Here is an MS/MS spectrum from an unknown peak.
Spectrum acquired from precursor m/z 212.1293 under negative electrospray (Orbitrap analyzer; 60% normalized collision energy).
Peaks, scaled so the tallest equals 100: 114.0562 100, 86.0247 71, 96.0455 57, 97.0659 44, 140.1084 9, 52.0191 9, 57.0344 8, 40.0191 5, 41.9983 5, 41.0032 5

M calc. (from [M-H]-): 212.1293 + 1.0073 = 213.1366 Da
The 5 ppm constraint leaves C11H19NO3 alone (+0.4 ppm, RDBE 3).
Breaking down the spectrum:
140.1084 C8H14NO-, loss of C3H4O2
114.0562 C5H8NO2-, loss of C6H10O
97.0659 C6H9O-, loss of C5H9NO2
96.0455 C5H6NO-, loss of C6H12O2
86.0247 C3H4NO2-, loss of C8H14O
57.0344 C3H5O-, loss of C8H13NO2
52.0191 C3H2N-, loss of C8H16O3
Candidate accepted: CC(C)(C)CC(=O)NC1(C(=O)O)CCC1, C11H19NO3.
